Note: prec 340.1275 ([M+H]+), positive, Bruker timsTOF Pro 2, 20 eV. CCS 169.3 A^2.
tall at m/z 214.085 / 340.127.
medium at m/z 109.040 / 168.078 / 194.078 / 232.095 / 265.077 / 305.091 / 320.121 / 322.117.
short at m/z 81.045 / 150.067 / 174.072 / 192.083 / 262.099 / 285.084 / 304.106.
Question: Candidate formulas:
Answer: C17H20F2NO2P (+0.7 ppm), C16H16F3N3O2 (+2.2 ppm), C12H23FN3O3PS (+6.0 ppm), C10H21ClF3N3O4 (+8.7 ppm); 64 CHNOPSFCl formulas within 10 ppm
Question: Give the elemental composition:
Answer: C16H16F3N3O2
Question: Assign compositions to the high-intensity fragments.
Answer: 322.117 C16H15F3N3O+; 320.121 C16H16F2N3O2+; 232.095 C11H13F3NO+; 214.085 C11H11F3N+; 168.078 C7H10N3O2+
Question: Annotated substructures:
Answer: amide; alcohol; benzene ring; pyrrolidine; pyrazole; trifluoromethyl
Question: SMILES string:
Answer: O=C(Cc1ccn[nH]1)N1CC(O)CC1c1ccccc1C(F)(F)F
